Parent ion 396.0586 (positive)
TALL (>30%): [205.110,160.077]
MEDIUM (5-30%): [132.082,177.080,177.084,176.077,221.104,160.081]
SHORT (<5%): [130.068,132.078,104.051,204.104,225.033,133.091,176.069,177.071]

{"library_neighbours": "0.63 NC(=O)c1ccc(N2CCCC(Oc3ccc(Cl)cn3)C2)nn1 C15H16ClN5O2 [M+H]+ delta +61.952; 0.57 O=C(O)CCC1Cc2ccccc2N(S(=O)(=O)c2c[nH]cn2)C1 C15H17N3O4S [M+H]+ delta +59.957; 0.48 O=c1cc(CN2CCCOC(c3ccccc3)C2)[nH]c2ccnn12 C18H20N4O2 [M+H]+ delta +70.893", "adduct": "[M+H]+", "neutral_mass": "395.0497", "formula": "C17H17NO6S2", "groups": "carboxylic acid; ester; aniline nitrogen; sulfonamide; benzene ring; thiophene", "smiles": "CCOC(=O)c1ccc2c(c1)CCCN2S(=O)(=O)c1cc(C(=O)O)cs1", "instrument": "Bruker timsTOF Pro 2", "collision_energy": "stepped 20/40/60 eV", "ccs": "192.4"}
